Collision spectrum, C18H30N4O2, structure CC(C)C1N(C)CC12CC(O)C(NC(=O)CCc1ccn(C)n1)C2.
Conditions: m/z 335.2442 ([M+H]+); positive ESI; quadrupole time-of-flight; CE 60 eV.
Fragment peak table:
77.039 3 C6H5+
79.055 3 C6H7+
82.066 3 C5H8N+
91.055 5 C7H7+
95.061 100 C5H7N2+
105.070 4 C8H9+
109.077 43 C6H9N2+
137.071 8 C7H9N2O+
Ion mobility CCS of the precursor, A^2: 185.1
